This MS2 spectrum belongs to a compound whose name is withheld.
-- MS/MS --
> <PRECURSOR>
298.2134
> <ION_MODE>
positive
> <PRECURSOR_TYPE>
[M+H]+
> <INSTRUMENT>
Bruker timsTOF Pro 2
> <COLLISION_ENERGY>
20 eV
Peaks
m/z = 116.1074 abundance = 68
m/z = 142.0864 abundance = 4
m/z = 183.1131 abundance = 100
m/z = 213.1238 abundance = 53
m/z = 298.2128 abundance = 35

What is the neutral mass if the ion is [M+H]+? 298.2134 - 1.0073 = 297.2061 Da.
10 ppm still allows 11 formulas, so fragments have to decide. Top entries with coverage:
C8H27N9OS +0.7 ppm, 30%
C15H27N3O3 +3.0 ppm, 100%
C8H24FN9O2 +8.2 ppm, 74%
In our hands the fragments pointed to C15H27N3O3: +3.0 ppm, RDBE 4.
Interpretation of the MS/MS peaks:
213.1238 C10H17N2O3+, loss of piperidine (C5H11N)
183.1131 C9H15N2O2+, loss of C6H13NO
142.0864 C7H12NO2+, loss of C8H16N2O
116.1074 C6H14NO+, loss of C9H14N2O2
Substructure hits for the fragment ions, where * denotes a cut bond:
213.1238 *C(=O)CCNC(=O)N1CCCC(CO)C1
183.1131 *C(=O)NCCC(=O)N1CCCCC1
142.0864 *C(=O)N1CCCC(CO)C1
116.1074 *N1CCCC(CO)C1
Compound: O=C(CCNC(=O)N1CCCC(CO)C1)N1CCCCC1; Formula: C15H27N3O3
